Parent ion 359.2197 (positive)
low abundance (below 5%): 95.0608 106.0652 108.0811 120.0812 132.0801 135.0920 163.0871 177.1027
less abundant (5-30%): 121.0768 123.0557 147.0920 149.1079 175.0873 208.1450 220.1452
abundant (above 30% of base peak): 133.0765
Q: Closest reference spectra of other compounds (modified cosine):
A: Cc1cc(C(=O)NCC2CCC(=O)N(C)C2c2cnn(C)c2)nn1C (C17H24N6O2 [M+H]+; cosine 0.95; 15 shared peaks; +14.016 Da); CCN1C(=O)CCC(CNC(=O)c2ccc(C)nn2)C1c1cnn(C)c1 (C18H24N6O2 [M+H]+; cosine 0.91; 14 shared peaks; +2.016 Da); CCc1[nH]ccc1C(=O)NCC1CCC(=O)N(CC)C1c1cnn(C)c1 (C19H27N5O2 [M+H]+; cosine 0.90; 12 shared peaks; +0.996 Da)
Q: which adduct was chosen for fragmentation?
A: [M+H]+
Q: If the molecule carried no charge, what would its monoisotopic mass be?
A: 358.2117
Q: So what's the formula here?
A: C18H26N6O2
Q: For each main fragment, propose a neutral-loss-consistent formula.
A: 175.0873 C10H11N2O+; 133.0765 C8H9N2+; 123.0557 C6H7N2O+
Q: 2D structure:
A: CCN1C(=O)CCC(CNC(=O)c2cc(C)n(C)n2)C1c1cnn(C)c1
Q: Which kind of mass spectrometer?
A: Bruker timsTOF Pro 2
Q: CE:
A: 40 eV
Q: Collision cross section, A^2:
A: 192.5
